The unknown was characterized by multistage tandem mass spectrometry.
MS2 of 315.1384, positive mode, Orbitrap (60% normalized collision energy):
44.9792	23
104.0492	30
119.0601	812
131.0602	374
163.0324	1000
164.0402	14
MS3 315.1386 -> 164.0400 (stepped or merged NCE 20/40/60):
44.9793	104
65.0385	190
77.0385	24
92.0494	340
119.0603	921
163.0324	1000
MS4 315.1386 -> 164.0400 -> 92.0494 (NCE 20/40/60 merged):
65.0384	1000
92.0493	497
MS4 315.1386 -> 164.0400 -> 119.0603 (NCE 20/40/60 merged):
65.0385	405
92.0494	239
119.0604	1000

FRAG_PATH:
C15H19N6S+ -(C7H11N4)-> C8H8N2S+ -(CHS)-> C7H7N2+
What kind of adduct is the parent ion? [M+H]+
Deduce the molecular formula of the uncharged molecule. C15H18N6S
Suggested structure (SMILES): c1ccc2[nH]c(CSc3nnnn3C3CCCCC3)nc2c1
